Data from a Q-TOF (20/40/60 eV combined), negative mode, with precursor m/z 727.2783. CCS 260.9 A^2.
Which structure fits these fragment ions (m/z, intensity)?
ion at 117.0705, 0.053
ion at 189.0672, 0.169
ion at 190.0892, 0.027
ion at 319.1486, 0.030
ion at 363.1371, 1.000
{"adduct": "[2M-H]-", "formula": "C21H20N2O4", "fragments": "189.0672 C10H9N2O2-, 117.0705 C9H9-", "smiles": "O=C(O)C1CN(C(=O)CN2Cc3ccccc3C2=O)CC1c1ccccc1", "name": "rac-(3R,4R)-1-[2-(1-oxo-2,3-dihydro-1H-isoindol-2-yl)acetyl]-4-phenylpyrrolidine-3-carboxylic acid"}
